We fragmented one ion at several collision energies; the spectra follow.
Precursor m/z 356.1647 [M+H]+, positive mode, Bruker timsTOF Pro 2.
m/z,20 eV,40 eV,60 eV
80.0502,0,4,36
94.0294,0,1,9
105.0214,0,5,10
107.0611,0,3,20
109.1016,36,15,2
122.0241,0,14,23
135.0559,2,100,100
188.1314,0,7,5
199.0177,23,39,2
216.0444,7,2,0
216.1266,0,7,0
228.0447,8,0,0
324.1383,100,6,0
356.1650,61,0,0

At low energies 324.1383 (C15H22N3O3S+) dominates the spectrum; 135.0559 (C7H7N2O+) does so at high energies.
- Main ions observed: 324.1383 C15H22N3O3S+, 135.0559 C7H7N2O+, 109.1016 C8H13+, 107.0611 C6H7N2+, 80.0502 C5H6N+
- Suggest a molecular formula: C16H25N3O4S
- Propose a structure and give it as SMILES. CCCC1(COC)CCCN1C(=O)c1ccc(S(=O)(=O)NC)nc1
- Exam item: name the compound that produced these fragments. 5-[2-(methoxymethyl)-2-propylpyrrolidine-1-carbonyl]-N-methylpyridine-2-sulfonamide
